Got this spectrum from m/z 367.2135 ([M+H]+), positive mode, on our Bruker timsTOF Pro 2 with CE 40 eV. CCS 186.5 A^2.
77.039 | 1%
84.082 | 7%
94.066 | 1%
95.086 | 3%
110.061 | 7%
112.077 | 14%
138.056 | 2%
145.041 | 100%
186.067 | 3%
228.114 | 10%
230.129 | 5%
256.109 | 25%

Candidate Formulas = C18H35FO2S2 (-0.1 ppm), C21H26N4O2 (+1.8 ppm), C13H31ClN8S (-5.1 ppm), C26H26N2 (-9.2 ppm); 42 CHNOPSFCl formulas within 10 ppm
Formula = C21H26N4O2
Fragments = 256.109 C14H14N3O2+, 145.041 C8H5N2O+, 112.077 C6H10NO+
Smiles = C1(c2nc(-c3ccccc3)no2)CCN(C(=O)NCCC2=CCCC2)CC1
